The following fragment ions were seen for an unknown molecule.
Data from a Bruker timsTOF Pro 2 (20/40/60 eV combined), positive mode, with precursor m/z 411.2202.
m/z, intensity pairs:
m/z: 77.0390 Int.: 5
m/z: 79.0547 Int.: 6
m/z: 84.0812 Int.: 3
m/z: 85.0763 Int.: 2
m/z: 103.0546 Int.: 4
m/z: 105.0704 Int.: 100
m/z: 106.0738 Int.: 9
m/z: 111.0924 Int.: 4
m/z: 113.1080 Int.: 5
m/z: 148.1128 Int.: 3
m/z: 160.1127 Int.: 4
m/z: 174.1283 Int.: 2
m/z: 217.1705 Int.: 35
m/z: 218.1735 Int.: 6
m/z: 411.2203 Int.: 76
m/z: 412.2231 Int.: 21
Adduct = [M+H]+
Neutral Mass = 410.2118
Precursor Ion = C23H28FN4O2+
Fragments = 217.1705 C14H21N2+, 105.0704 C8H9+, 79.0547 C6H7+
Diagnostic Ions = 77.0390 = phenyl
Formula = C23H27FN4O2
Rdbe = 12
Groups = tertiary amine; benzene ring; aryl fluoride
Name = 1-({3-[(4-fluorophenoxy)methyl]-1,2,4-oxadiazol-5-yl}methyl)-4-[(2-methylphenyl)methyl]-1,4-diazepane
Smiles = Cc1ccccc1CN1CCCN(Cc2nc(COc3ccc(F)cc3)no2)CC1
